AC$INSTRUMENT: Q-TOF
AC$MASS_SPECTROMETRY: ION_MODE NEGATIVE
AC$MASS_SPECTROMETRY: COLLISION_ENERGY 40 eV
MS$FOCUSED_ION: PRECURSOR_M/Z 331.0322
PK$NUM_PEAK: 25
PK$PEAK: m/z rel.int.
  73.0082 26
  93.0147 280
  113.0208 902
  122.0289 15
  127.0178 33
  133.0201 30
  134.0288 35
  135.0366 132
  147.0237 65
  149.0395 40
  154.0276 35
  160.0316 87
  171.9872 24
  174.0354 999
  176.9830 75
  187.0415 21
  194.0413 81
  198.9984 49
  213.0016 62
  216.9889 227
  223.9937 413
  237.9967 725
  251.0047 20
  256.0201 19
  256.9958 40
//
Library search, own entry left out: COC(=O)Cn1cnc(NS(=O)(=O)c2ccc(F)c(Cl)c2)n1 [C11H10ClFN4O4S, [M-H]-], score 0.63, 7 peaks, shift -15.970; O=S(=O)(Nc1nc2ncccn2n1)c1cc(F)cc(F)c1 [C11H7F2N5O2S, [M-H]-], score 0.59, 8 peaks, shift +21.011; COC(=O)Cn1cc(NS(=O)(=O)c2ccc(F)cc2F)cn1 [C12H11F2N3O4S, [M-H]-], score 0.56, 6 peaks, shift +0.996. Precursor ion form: [M-H]-. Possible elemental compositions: C16H10ClF5 (+1.1 ppm), C11H10F2N4O4S (+1.2 ppm), C11H13FN4O3S2 (-5.5 ppm); 112 CHNOPSFCl formulas within 10 ppm. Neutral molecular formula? C11H10F2N4O4S. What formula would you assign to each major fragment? 223.9937 C8H3FN3O2S-, 113.0208 C6H3F2-, 93.0147 C6H2F-. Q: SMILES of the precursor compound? COC(=O)Cn1cnc(NS(=O)(=O)c2ccc(F)cc2F)n1.
